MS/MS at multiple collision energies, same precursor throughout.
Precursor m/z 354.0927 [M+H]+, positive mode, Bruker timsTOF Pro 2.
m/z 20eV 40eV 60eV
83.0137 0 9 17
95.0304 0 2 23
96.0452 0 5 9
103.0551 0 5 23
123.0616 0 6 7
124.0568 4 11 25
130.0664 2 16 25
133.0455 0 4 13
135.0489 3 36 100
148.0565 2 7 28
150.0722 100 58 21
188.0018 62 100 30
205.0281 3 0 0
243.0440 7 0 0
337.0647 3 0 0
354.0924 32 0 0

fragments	188.0018 C6H6NO4S+, 150.0722 C9H9FN+, 148.0565 C9H7FN+, 133.0455 C9H6F+, 124.0568 C7H7FN+, 95.0304 C6H4F+
formula	C15H16FN3O4S
smiles	CNS(=O)(=O)c1cc(C(=O)N2CC(Nc3ccc(F)cc3)C2)co1
name	4-{3-[(4-fluorophenyl)amino]azetidine-1-carbonyl}-N-methylfuran-2-sulfonamide
